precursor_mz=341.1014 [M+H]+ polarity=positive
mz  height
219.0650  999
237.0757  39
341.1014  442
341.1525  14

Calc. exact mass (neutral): 340.0947. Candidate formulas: C19H16O6 (-1.7 ppm), C11H21Cl2F3N2O2 (+2.7 ppm), C13H25O4PS2 (+2.8 ppm), C12H13FN6O5 (+2.9 ppm), C10H15F3N6O2S (+3.5 ppm); 46 CHNOPSFCl formulas within 5 ppm. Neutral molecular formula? C19H16O6. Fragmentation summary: 219.0650 C12H11O4+. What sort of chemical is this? Homoisoflavonoids. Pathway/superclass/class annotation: Polyketides / Chromanes / Chromones. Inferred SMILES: Cc1c(O)c(C)c2occ(Cc3ccc4c(c3)OCO4)c(=O)c2c1O. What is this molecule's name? Methylophiopogonone A. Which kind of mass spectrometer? Orbitrap ID-X. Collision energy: 20% (normalized).
